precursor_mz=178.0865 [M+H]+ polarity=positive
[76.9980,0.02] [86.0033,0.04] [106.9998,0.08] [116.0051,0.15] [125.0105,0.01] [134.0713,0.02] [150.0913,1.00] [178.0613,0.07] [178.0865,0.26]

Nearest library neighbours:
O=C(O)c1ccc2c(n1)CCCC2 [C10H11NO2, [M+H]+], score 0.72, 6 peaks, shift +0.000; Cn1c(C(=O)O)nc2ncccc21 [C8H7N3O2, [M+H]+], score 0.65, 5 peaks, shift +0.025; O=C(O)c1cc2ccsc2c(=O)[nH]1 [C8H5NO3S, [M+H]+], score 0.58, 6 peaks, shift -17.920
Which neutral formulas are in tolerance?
C10H11NO2 (+1.4 ppm)
Deduce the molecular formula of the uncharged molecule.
C10H11NO2
Identify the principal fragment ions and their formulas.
150.0913 C9H12NO+
Structural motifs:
carboxylic acid, aniline nitrogen, benzene ring
Which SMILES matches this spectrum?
CN1CCc2ccc(C(=O)O)cc21
Instrument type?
Orbitrap ID-X
CE:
30% (normalized)
